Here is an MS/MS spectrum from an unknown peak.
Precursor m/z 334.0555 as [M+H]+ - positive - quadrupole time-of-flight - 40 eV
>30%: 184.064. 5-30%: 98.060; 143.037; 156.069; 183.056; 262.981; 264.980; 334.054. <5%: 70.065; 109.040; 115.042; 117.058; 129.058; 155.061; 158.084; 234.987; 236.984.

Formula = C15H16BrN3O
Smiles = Cc1cc(C(=O)N2CCCC2)nn1-c1ccc(Br)cc1
